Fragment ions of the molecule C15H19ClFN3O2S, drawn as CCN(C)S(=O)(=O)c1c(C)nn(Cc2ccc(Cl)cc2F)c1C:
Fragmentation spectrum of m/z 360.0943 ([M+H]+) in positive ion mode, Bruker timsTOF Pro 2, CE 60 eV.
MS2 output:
143.006 100 C7H5ClF+
107.029 16 C7H4F+
108.037 10 C7H5F+
116.990 5
83.029 3
CCS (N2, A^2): 179.6
